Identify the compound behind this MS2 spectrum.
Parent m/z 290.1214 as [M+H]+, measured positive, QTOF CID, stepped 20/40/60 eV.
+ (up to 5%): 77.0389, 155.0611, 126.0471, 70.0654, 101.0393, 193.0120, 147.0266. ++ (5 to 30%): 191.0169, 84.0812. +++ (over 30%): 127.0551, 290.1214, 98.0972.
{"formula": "C16H19NO2S", "smiles": "CC1CCCN(S(=O)(=O)c2ccc3ccccc3c2)C1"}
